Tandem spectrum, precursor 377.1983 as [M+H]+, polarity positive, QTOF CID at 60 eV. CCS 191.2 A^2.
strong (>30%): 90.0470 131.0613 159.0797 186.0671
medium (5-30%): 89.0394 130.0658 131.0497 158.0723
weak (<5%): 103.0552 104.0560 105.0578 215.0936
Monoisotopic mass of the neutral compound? 376.1899
Any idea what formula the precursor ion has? C22H25N4O2+
Which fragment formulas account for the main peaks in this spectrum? 215.0936 C11H11N4O+; 186.0671 C10H8N3O+; 159.0797 C11H11O+; 158.0723 C9H8N3+; 131.0497 C9H7O+; 130.0658 C9H8N+; 90.0470 C7H6+; 89.0394 C7H5+
The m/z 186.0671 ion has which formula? C10H8N3O+
Which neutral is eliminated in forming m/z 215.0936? C11H14O
Suggest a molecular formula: C22H24N4O2
Total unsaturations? 13
Structural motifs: amide, benzene ring, morpholine
What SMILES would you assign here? C(C(=O)N1CCOC(CCc2ccccc2)C1)c1ccc(-n2cnnc2)cc1
